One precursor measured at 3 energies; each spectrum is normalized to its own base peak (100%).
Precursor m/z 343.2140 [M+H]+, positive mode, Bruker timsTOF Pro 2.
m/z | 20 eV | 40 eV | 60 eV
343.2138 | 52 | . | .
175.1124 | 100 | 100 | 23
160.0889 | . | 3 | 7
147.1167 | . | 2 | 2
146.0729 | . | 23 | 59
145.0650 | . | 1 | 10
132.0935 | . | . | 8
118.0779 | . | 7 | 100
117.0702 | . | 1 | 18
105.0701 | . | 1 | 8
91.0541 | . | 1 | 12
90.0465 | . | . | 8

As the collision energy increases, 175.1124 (C12H15O+) gives way to 118.0779 (C9H10+) as the dominant ion.
Major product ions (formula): 175.1124 C12H15O+; 145.0650 C10H9O+; 118.0779 C9H10+; 117.0702 C9H9+. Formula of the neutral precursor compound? C19H26N4O2. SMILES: C1(c2nc(=O)[nH][nH]2)CCN(C(=O)c2ccc(C(C)(C)CC)cc2)CC1.
